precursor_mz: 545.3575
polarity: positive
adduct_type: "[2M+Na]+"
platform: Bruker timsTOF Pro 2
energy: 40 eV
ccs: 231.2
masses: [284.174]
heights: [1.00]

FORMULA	C15H23N3O
FRAGMENTS	284.174 C15H23N3NaO+
